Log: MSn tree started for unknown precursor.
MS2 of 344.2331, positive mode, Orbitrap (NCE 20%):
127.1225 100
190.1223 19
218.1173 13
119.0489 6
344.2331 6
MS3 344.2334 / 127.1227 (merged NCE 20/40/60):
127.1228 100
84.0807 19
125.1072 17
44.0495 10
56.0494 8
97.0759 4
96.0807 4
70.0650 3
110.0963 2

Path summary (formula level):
C20H30N3O2+, minus C13H15NO2 gives C7H15N2+
Adduct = [M+H]+
Formula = C20H29N3O2
Smiles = Cc1ccc(C(=O)NC(C(=O)N2CCN3CCCC3C2)C(C)C)cc1
